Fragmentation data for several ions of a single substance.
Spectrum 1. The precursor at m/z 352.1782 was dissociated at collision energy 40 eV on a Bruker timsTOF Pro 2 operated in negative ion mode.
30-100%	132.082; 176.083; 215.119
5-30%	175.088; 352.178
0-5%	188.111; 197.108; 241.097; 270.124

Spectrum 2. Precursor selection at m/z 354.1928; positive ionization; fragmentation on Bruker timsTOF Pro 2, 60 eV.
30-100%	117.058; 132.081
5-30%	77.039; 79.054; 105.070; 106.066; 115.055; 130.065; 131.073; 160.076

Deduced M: 353.1855 from 352.1782 as [M-H]-; 353.1855 from 354.1928 as [M+H]+.
Q: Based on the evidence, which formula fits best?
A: C19H23N5O2
Q: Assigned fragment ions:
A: from the [M-H]- precursor, 215.119 C13H15N2O-, 176.083 C9H10N3O-, 175.088 C10H11N2O-, 132.082 C9H10N-
Q: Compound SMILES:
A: Cc1nc(C2CC2)ccc1C(=O)NC1CCC(=O)NC1c1ccnn1C
